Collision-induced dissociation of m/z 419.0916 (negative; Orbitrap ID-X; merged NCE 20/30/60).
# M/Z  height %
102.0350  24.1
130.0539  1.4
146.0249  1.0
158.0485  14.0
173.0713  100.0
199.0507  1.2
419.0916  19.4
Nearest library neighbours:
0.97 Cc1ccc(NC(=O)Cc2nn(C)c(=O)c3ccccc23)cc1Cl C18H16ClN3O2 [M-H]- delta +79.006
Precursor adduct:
[M-H]-
Which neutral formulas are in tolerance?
C22H17ClN4O3 (-0.1 ppm), C21H17N4O4P (+0.3 ppm), C20H13FN6O4 (+1.5 ppm), C18H15F3N6OS (+2.1 ppm); 130 CHNOPSFCl formulas within 5 ppm
Elemental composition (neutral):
C22H17ClN4O3
Fragment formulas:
173.0713 C10H9N2O-
SMILES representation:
Cn1nc(CC(=O)Nc2ccc(Oc3ccncc3)c(Cl)c2)c2ccccc2c1=O
